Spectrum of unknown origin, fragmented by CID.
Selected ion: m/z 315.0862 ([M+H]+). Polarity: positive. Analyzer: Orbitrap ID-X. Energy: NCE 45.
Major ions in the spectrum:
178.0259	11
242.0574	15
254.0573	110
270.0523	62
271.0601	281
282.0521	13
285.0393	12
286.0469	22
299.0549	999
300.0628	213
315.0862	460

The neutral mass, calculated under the [M+H]+ assumption, is 315.0862 - 1.0073 = 314.0789 Da.
The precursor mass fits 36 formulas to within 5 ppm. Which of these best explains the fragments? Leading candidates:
C9H15F5O6 +0.1 ppm, 98%
C15H16F2O3S +0.3 ppm, 100%
C17H14O6 -0.4 ppm, 100%
C8H16FN4O6P -0.7 ppm, 100%
C9H16ClFN4O5 -1.3 ppm, 99%
Candidate C17H14O6 preferred (-0.4 ppm, RDBE 11); candidates such as C15H16F2O3S achieve the same coverage only with more heteroatom kinds.
Observed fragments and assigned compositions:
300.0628 C16H12O6+, loss of a methyl radical (CH3)
299.0549 C16H11O6+, loss of CH4
271.0601 C15H11O5+, loss of C2H4O
270.0523 C15H10O5+, loss of C2H5O
254.0573 C15H10O4+, loss of C2H5O2
Suggested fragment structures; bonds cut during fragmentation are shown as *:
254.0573 *c1cc(O)c2c(=O)cc(-c3ccc(O)c(*)c3)oc2c1
The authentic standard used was Velutin, C17H14O6, SMILES COc1cc(O)c2c(=O)cc(-c3ccc(O)c(OC)c3)oc2c1.
NP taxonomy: Shikimates and Phenylpropanoids > Flavonoids
From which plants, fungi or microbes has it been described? Lethedon tannensis, Artemisia gmelinii, Vernonanthura nudiflora, Chromolaena meridensis and 10 more
